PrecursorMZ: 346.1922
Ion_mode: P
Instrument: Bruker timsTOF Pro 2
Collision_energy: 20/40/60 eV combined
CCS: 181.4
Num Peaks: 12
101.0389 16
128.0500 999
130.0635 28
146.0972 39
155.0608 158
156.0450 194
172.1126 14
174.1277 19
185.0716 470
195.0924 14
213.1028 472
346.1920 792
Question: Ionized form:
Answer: [M+H]+
Question: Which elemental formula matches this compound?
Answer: C22H23N3O
Question: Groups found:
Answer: amide, tertiary amine, benzene ring, pyridine
Question: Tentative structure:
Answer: c12ccccc1c(C(=O)NCCCN1CCc3ccccc3C1)ncc2
